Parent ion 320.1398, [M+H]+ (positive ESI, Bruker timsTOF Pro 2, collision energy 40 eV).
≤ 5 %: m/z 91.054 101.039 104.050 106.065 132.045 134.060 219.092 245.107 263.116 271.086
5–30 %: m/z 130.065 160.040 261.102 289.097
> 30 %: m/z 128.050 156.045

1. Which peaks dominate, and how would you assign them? 289.097 C18H13N2O2+, 271.086 C18H11N2O+, 261.102 C17H13N2O+, 160.040 C9H6NO2+, 156.045 C10H6NO+, 130.065 C9H8N+, 128.050 C9H6N+
2. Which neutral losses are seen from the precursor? CH5N (methylamine) to 289.097
3. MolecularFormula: C19H17N3O2
4. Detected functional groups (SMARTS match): amide, benzene ring, pyridine
5. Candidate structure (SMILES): CNC(=O)c1cccc(NC(=O)c2ccc3ncccc3c2)c1C
